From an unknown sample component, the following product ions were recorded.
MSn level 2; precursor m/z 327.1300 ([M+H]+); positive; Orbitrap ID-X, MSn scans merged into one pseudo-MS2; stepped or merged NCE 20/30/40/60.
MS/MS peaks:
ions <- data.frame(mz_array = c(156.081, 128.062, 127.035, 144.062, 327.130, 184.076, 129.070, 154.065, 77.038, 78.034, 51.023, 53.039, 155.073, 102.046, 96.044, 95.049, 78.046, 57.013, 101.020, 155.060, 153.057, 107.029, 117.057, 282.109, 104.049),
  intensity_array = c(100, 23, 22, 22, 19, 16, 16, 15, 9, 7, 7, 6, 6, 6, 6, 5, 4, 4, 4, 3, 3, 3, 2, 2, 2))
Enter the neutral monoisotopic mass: 326.1231
Assign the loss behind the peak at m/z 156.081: C8H7F2NO
MolecularFormula: C19H16F2N2O
rdbe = 12
Translate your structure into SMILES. O=C(Cc1cccn1-c1ccccc1)NCc1cc(F)ccc1F
Putative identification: N-[(2,5-DIFLUOROPHENYL)METHYL]-2-(1-PHENYL-1H-PYRROL-2-YL)ACETAMIDE
